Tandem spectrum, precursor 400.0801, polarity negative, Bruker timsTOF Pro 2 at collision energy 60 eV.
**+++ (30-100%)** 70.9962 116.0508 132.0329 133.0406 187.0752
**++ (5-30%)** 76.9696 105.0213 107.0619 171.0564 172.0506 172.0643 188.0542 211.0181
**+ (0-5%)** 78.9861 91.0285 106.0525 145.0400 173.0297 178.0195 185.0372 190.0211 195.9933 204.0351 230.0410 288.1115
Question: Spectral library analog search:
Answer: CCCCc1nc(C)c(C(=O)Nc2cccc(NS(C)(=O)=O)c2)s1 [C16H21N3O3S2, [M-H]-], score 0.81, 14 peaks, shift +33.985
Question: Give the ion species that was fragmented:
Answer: [M-H]-
Question: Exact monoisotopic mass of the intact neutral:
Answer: 401.0868
Question: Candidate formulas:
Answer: C19H19N3O3S2 (+1.5 ppm), C14H11F4N7O3 (+3.6 ppm), C18H16ClN5O4 (-4.3 ppm), C11H13ClF5N9 (-7.2 ppm); 185 CHNOPSFCl formulas within 10 ppm
Question: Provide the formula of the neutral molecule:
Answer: C19H19N3O3S2
Question: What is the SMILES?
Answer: Cc1nc(Cc2ccccc2)sc1C(=O)Nc1cccc(NS(C)(=O)=O)c1
